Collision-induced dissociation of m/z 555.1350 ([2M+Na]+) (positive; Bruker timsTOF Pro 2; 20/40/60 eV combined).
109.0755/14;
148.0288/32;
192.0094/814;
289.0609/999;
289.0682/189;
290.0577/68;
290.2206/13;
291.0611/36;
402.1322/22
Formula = C12H14N2O3S
Smiles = O=C(O)CN(C(=O)c1csc(C2CC2)n1)C1CC1
Name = 2-[N-cyclopropyl-1-(2-cyclopropyl-1,3-thiazol-4-yl)formamido]acetic acid
